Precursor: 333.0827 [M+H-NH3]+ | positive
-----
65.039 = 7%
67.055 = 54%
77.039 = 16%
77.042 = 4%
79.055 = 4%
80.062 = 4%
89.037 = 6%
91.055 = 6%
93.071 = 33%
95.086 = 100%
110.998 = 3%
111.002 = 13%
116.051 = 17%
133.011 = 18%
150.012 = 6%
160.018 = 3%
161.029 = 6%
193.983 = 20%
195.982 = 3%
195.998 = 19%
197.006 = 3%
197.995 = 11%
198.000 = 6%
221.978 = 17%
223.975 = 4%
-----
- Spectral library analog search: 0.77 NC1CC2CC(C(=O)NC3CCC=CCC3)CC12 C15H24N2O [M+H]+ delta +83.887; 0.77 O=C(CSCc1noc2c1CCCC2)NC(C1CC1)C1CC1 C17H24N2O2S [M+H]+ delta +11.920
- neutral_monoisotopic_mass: 349.1016
- Proposed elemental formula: C17H20ClN3OS
- Fragment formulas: 195.998 C9H7ClNS+; 193.983 C9H5ClNS+; 95.086 C7H11+; 93.071 C7H9+; 67.055 C5H7+
- Putative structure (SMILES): CC1(N)CCC(NC(=O)c2cc(-c3ccc(Cl)cc3)ns2)CC1
- Instrument: Bruker timsTOF Pro 2
- Which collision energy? 60 eV
- Collision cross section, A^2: 183.2
